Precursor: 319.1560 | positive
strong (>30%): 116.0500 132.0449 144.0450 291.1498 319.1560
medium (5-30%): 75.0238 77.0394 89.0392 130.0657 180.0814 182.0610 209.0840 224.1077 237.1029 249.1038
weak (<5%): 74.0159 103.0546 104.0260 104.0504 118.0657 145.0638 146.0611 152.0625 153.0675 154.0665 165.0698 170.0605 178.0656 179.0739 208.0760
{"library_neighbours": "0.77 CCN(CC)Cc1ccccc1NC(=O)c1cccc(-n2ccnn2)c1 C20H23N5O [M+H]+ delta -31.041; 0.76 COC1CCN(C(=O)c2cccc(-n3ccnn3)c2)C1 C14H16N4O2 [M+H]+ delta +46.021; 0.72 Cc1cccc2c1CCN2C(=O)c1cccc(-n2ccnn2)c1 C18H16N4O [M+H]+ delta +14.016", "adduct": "[M+H]+", "formula": "C19H18N4O", "diagnostic_ions": "77.0394 = phenyl", "smiles": "CC1CCc2ccccc2N1C(=O)c1cccc(-n2ccnn2)c1", "instrument": "Bruker timsTOF Pro 2", "collision_energy": "20/40/60 eV combined", "ccs": "174.6"}
